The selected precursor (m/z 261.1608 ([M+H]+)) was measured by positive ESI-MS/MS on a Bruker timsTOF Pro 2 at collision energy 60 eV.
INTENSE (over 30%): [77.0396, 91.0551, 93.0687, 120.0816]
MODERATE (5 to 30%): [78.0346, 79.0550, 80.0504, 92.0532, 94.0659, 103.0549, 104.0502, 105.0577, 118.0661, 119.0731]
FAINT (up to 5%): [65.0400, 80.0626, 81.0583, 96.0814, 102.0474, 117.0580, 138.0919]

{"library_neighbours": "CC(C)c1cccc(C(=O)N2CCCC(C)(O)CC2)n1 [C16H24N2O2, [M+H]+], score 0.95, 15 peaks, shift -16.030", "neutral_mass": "260.1525", "formula": "C15H20N2O2", "rdbe": "7", "smiles": "C1COCC12CCN2C(=O)c1ccc(C(C)C)cn1"}
